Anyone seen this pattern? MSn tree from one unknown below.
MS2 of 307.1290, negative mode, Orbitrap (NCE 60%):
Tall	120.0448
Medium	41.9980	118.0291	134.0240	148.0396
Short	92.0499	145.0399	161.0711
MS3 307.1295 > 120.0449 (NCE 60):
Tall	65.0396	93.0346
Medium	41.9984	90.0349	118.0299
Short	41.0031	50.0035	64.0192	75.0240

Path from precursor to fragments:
C15H19N2O5- -(C8H13NO4)-> C7H6NO-
Ionized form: [M-H]-
Formula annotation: C15H20N2O5
Putative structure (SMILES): COCCC(C)(O)CNC(=O)Cn1c(=O)oc2ccccc21
